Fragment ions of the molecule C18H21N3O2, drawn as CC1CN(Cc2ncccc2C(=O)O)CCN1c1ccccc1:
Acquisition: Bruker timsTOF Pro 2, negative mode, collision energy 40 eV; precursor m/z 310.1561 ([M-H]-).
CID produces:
78.035:47 92.051:999 117.046:35 118.067:91 119.062:64 131.060:22 133.077:71 183.092:34
